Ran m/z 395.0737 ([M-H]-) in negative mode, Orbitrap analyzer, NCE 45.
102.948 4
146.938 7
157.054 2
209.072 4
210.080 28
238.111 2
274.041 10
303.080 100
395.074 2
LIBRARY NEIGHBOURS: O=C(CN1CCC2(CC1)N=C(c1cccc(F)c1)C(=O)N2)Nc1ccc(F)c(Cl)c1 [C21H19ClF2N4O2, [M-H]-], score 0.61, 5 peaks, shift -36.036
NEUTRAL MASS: 396.0814
FORMULA: C17H20N2O5S2
PRECURSOR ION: C17H19N2O5S2-
SMILES: O=S(=O)(Nc1cccc(N2CCCS2(=O)=O)c1)c1ccc(OCC)cc1
